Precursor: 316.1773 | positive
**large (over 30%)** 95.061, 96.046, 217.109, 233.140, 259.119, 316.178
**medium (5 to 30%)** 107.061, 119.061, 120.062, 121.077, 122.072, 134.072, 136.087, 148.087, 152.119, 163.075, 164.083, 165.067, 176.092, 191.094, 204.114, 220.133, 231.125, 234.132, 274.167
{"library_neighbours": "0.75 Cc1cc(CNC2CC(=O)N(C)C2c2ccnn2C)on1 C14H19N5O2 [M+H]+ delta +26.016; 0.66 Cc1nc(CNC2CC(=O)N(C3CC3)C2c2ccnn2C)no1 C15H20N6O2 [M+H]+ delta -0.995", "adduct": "[M+H]+", "neutral_mass": "315.1695", "formula": "C16H21N5O2", "smiles": "Cc1cc(CNC2CC(=O)N(C3CC3)C2c2ccnn2C)on1", "instrument": "Bruker timsTOF Pro 2", "collision_energy": "stepped 20/40/60 eV", "ccs": "171.6"}
